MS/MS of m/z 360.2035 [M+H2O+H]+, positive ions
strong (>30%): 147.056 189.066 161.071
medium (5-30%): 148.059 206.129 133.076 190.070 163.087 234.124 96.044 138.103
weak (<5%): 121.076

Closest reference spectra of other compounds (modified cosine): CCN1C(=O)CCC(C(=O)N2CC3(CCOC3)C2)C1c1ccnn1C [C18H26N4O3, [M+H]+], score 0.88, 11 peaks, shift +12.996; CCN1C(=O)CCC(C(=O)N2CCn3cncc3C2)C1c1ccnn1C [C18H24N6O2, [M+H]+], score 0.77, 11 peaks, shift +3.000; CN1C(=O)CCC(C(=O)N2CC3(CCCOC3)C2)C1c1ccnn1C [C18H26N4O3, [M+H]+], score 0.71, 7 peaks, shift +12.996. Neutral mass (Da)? 341.1852. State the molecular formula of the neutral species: C18H23N5O2. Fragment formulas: 206.129 C11H16N3O+; 161.071 C9H9N2O+; 147.056 C8H7N2O+. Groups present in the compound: methoxy, urea, benzene ring, piperazine, pyrimidine. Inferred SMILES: COc1ccnc(N2CCN(C(=O)NC(C)c3ccccc3)CC2)n1. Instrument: Bruker timsTOF Pro 2. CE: 40 eV. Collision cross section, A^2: 182.3.
